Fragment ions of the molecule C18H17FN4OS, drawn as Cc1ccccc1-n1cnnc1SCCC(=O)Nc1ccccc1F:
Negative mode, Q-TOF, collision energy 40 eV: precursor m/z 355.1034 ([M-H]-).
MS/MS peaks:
m/z 131.0617(15)  158.0727(100)(C9H8N3-)  190.0449(70)(C9H8N3S-)
Collision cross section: 185.1
